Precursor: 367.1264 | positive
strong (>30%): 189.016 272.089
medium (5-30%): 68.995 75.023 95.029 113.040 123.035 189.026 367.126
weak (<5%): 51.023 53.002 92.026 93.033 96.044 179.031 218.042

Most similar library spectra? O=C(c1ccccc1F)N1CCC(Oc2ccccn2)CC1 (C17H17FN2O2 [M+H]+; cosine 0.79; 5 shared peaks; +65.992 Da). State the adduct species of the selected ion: [M+H]+. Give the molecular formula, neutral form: C18H17F3N2O3. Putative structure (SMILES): O=C(c1ccc(OC(F)(F)F)cc1)N1CCCC(Oc2ccncc2)C1. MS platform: Orbitrap ID-X, MSn scans merged into one pseudo-MS2. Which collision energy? stepped or merged NCE 15/20/30/40/60.
